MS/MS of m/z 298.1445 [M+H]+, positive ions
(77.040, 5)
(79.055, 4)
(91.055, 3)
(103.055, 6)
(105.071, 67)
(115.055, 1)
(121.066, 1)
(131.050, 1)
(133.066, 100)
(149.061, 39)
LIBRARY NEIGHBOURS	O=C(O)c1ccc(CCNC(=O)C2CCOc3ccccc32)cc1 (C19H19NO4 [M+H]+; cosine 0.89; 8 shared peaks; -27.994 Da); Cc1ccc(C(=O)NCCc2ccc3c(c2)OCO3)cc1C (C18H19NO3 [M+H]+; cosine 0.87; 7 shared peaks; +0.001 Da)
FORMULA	C18H19NO3
FRAGMENTS	149.061 C9H9O2+, 133.066 C9H9O+, 105.071 C8H9+, 103.055 C8H7+, 77.040 C6H5+
NAME	N-[(2,3-dihydro-1,4-benzodioxin-5-yl)methyl]-3,4-dihydro-2H-1-benzopyran-4-amine
SMILES	c1ccc2c(c1)OCCC2NCc1cccc2c1OCCO2
INSTRUMENT	Bruker timsTOF Pro 2
COLLISION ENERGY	40 eV
CCS	242.4
